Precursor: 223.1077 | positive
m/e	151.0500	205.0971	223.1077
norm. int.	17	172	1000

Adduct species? [M+H]+. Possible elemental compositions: C11H14N2O3 (-0.1 ppm), C9H16F2N2S (+0.9 ppm), C6H15ClN6O (+3.8 ppm). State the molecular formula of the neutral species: C11H14N2O3. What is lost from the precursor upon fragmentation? H2O (water) to 205.0971. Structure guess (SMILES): O=C(O)c1ccnc(N2CCCC2CO)c1. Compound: 2-[2-(hydroxymethyl)pyrrolidin-1-yl]pyridine-4-carboxylic acid. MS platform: Orbitrap ID-X. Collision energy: NCE 20.
